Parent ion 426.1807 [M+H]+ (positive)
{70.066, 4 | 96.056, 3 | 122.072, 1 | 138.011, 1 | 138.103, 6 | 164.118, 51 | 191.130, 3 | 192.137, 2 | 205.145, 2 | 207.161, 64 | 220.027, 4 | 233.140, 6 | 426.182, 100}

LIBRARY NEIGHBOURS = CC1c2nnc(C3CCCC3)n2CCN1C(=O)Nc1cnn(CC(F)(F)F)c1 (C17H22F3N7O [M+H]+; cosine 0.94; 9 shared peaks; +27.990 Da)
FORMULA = C21H24ClN7O
FRAGMENTS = 233.140 C12H17N4O+, 207.161 C11H19N4+, 164.118 C9H14N3+
SMILES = CC1c2nnc(C3CCCC3)n2CCN1C(=O)Nc1cnn(-c2ccccc2Cl)c1
INSTRUMENT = Bruker timsTOF Pro 2
COLLISION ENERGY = 20/40/60 eV combined
CCS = 203.1
